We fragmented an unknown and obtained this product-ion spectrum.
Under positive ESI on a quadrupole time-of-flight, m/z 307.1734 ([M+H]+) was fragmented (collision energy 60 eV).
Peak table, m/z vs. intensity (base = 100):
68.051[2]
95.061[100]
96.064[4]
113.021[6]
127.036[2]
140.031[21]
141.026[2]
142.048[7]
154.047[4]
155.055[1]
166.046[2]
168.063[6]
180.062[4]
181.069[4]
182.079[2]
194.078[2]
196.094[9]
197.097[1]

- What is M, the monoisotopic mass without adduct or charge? 306.1656
- What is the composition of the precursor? C16H21F2N4+
- Which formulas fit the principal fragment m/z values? 196.094 C11H12F2N+, 180.062 C10H8F2N+, 168.063 C9H8F2N+, 154.047 C8H6F2N+, 142.048 C7H6F2N+, 140.031 C7H4F2N+, 113.021 C6H3F2+, 95.061 C5H7N2+
- What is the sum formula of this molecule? C16H20F2N4
- Compute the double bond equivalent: 8
- List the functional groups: secondary amine; aniline nitrogen; benzene ring; pyrrolidine; pyrazole; aryl fluoride
- Identify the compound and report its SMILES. Cc1n[nH]cc1CNCC1CCN(c2ccc(F)c(F)c2)C1
